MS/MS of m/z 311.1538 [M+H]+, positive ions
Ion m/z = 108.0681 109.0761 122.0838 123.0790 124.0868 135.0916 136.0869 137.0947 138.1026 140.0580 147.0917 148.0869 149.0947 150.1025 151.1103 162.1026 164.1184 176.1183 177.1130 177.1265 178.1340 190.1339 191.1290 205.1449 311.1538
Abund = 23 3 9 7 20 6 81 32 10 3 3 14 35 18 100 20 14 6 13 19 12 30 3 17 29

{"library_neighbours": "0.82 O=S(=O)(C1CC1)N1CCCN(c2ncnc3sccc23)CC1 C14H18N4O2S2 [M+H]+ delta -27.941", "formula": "C14H22N4O2S", "smiles": "Cc1cc(N2CCCC(NS(=O)(=O)C3CC3)C2)nc(C)n1", "instrument": "Orbitrap ID-X", "collision_energy": "NCE 60"}
